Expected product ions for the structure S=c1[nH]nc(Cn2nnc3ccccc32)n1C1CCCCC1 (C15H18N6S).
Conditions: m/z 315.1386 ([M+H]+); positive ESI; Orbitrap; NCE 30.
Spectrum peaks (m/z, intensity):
strong (>30%): 120.0553 [C6H6N3+]
medium (5-30%): 114.0118 [C3H4N3S+] 115.0196 [C3H5N3S+] 116.0274 [C3H6N3S+] 132.0224 196.0902 [C9H14N3S+] 205.0543 233.0606 [C9H9N6S+]
weak (<5%): 55.0540 [C4H7+] 81.0696 [C6H9+] 83.0852 [C6H11+] 147.0788
